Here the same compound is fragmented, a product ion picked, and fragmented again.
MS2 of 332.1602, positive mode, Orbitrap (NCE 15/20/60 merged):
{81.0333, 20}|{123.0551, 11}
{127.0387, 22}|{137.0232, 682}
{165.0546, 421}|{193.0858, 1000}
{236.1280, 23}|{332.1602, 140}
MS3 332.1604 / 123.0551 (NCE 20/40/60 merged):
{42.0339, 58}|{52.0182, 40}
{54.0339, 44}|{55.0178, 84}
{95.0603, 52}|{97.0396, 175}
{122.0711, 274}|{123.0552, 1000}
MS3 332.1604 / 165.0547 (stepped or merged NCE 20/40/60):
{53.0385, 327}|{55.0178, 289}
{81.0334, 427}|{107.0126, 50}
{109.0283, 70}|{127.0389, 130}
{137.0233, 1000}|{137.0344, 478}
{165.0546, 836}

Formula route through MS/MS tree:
C17H22N3O4+, minus C11H15NO3 gives C6H7N2O+
C17H22N3O4+, minus C8H13N3O gives C9H9O3+
Which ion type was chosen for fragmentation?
[M+H]+
Empirical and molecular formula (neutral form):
C17H21N3O4
Translate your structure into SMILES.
CCOc1ccc(C(=O)NCCn2ncccc2=O)cc1OCC
